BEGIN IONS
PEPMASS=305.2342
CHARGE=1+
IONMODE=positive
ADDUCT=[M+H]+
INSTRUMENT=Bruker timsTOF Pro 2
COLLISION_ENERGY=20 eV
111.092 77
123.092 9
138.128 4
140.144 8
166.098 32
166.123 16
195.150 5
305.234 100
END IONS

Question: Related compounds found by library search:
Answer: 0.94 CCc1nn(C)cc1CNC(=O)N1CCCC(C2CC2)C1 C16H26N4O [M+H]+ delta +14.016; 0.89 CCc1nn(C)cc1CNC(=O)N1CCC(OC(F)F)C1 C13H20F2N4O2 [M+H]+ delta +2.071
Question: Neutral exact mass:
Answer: 304.2263
Question: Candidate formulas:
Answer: C17H28N4O (+2.0 ppm), C15H33N2O2P (-3.4 ppm), C10H25FN10 (+7.1 ppm); 8 CHNOPSFCl formulas within 10 ppm
Question: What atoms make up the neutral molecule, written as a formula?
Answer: C17H28N4O
Question: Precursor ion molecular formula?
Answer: C17H29N4O+
Question: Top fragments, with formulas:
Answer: 166.123 C10H16NO+; 166.098 C8H12N3O+; 111.092 C6H11N2+
Question: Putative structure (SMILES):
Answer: CCc1nn(C)cc1CNC(=O)N1CC(C)C2CCCCC21
